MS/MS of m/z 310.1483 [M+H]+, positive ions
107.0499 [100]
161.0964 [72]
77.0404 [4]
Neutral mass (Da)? 309.1399. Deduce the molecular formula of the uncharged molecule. C16H23NO3S. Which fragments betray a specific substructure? 107.0499 = hydroxybenzyl. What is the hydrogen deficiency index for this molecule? 6. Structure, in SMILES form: C1(NCc2ccc(OCC3CC3)cc2)CCCS(=O)(=O)C1. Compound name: 3-({[4-(cyclopropylmethoxy)phenyl]methyl}amino)-1lambda6-thiane-1,1-dione. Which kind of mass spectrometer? Bruker timsTOF Pro 2. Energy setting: stepped 20/40/60 eV. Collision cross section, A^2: 252.9.
